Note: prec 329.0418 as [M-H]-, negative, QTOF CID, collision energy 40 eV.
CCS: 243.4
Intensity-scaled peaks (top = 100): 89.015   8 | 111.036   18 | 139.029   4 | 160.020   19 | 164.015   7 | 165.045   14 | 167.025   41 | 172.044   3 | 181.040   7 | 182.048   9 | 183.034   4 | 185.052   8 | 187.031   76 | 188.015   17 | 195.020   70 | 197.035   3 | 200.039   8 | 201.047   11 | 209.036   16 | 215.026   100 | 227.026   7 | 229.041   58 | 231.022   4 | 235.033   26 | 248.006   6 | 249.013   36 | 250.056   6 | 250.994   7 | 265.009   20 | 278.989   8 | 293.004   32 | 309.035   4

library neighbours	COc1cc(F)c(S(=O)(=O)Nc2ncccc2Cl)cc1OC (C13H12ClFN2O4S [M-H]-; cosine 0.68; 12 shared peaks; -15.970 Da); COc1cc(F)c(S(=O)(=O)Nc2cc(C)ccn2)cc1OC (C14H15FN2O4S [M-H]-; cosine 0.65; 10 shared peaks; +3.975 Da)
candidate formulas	C13H12F2N2O4S (+1.5 ppm), C24H7FO (+3.0 ppm), C9H16F5O3PS (+3.9 ppm), C14H19O3PS2 (-6.8 ppm), C10H16F2N2O4S2 (-8.7 ppm); 105 CHNOPSFCl formulas within 10 ppm
formula	C13H12F2N2O4S
precursor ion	C13H11F2N2O4S-
fragments	293.004 C12H6FN2O4S-; 265.009 C11H6FN2O3S-; 249.013 C11H6FN2O2S-
groups	methoxy, sulfonamide, benzene ring, pyridine, aryl fluoride
smiles	COc1cc(F)c(S(=O)(=O)Nc2ccc(F)cn2)cc1OC
